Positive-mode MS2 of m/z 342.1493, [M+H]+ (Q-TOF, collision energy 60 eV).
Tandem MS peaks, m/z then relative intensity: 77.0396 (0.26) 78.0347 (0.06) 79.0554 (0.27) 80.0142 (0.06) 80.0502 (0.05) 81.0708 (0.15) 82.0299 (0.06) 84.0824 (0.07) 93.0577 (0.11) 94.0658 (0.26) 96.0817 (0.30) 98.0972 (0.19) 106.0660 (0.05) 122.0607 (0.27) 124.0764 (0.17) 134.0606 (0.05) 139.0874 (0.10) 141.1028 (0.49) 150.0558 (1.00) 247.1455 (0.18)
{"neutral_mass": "341.1409", "precursor_ion": "C15H24N3O4S+", "fragments": "150.0558 C8H8NO2+, 141.1028 C7H13N2O+, 122.0607 C7H8NO+, 98.0972 C6H12N+, 96.0817 C6H10N+, 94.0658 C6H8N+, 79.0554 C6H7+, 77.0396 C6H5+", "formula": "C15H23N3O4S", "rdbe": "6", "groups": "amide; sulfonamide; piperidine", "smiles": "CS(=O)(=O)NCC1CCCCN1C(=O)c1noc2c1CCCC2"}
